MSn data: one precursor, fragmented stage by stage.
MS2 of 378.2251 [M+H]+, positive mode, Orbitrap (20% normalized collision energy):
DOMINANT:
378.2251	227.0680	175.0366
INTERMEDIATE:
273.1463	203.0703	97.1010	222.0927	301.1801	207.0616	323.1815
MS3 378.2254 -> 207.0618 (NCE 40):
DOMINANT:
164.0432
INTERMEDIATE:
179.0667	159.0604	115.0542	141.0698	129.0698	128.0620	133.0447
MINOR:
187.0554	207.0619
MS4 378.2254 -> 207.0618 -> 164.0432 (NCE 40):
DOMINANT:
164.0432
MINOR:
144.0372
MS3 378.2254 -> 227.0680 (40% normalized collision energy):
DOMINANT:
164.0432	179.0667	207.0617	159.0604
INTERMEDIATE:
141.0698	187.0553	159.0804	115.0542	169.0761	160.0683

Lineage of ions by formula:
C19H31F3NO3+ -(C7H22FNO2)-> C12H9F2O+ -(C2H3O)-> C10H6F2+
C19H31F3NO3+ -(C7H21NO2)-> C12H10F3O+
Q: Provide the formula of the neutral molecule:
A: C19H30F3NO3
Q: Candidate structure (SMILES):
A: CCCCCCCOc1ccc(CCC(N)(CO)CO)cc1C(F)(F)F
Q: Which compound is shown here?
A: Amiselimod
